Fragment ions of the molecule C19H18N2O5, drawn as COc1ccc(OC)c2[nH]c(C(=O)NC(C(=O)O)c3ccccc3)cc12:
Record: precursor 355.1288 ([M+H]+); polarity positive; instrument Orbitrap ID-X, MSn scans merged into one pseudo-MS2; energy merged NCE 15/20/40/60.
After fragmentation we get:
STRONG	106.065 [C7H8N+] 149.060 161.047 [C9H7NO2+] 176.070 [C10H10NO2+] 204.065 [C11H10NO3+]
MEDIUM	63.023 79.054 [C6H7+] 89.038 [C7H5+] 91.054 [C7H7+] 103.042 [C7H5N+] 104.049 [C7H6N+] 119.049 [C8H7O+] 131.036 [C8H5NO+] 134.036 [C8H6O2+] 146.024 146.060 [C9H8NO+] 178.086 [C10H12NO2+] 191.057 [C10H9NO3+] 203.057 [C11H9NO3+] 355.125
